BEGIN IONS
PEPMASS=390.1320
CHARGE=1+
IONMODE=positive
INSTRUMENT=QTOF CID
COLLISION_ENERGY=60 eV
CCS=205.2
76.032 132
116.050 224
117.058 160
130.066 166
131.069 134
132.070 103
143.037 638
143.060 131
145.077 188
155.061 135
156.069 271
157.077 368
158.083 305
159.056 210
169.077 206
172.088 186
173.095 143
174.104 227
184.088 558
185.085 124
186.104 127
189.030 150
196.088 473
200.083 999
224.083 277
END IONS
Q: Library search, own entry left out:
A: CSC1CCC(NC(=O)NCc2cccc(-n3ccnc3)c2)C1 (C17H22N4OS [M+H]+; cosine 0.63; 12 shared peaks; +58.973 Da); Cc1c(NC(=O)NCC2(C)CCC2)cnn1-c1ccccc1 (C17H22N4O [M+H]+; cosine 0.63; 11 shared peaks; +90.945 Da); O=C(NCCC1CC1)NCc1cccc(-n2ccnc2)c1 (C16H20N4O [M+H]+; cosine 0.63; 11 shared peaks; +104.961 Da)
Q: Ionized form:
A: [M+H]+
Q: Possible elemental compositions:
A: C14H18F3N7OS (+0.4 ppm), C19H15N7O3 (+2.8 ppm), C10H18F3N7O6 (-6.0 ppm), C24H23NS2 (-6.3 ppm), C13H20ClN7O5 (+8.4 ppm); 120 CHNOPSFCl formulas within 10 ppm
Q: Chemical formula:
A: C19H15N7O3
Q: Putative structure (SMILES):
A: c1c[nH]c(-c2ccc(C)c(NC(=O)c3cn(-c4cccc([N+](=O)[O-])c4)nn3)c2)n1
